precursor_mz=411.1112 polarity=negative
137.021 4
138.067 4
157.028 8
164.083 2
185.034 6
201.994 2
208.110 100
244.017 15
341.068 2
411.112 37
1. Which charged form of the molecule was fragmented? [M-H]-
2. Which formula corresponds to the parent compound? C18H19F3N4O2S
3. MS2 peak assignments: 244.017 C9H5F3N3S-
4. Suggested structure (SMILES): CC1CN(C(=O)Nc2nnc(-c3ccc(C(F)(F)F)cc3)s2)CC(C2CC2)O1
5. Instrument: Bruker timsTOF Pro 2
6. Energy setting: 40 eV
7. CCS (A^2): 204.2
